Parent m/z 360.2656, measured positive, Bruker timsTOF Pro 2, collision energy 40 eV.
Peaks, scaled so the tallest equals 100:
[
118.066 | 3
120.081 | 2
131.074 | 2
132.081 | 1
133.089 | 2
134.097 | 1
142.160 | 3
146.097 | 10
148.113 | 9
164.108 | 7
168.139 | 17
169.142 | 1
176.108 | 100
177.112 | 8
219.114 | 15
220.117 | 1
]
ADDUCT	[M+H]+
FORMULA	C21H33N3O2
GROUPS	aniline nitrogen, urea, benzene ring, piperidine, morpholine
SMILES	C(NC(=O)N1CCC(C(C)(C)C)CC1)c1ccccc1N1CCOCC1
